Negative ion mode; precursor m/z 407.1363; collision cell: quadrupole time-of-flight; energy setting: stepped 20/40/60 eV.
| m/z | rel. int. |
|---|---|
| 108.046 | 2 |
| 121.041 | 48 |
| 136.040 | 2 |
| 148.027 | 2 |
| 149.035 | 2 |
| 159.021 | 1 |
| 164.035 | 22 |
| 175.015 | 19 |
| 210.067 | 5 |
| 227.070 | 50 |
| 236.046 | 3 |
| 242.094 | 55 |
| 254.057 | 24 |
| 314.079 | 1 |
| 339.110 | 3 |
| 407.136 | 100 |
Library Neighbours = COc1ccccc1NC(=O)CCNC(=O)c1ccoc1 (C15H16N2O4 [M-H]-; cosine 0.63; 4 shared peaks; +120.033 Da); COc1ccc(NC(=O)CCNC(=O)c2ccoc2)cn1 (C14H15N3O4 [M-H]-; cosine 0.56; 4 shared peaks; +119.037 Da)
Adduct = [M-H]-
Candidate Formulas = C21H20N4O5 (+0.5 ppm), C18H24ClF3N2O3 (+2.0 ppm), C23H27Cl2FO (+3.1 ppm); 171 CHNOPSFCl formulas within 10 ppm
Formula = C21H20N4O5
Precursor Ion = C21H19N4O5-
Fragments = 254.057 C13H8N3O3-, 242.094 C13H12N3O2-, 210.067 C12H8N3O-, 164.035 C8H6NO3-, 121.041 C6H5N2O-
Rdbe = 14
Smiles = c1cc(C(=O)NC(C)C(=O)Nc2ccc(NC(=O)c3cccnc3)c(OC)c2)co1
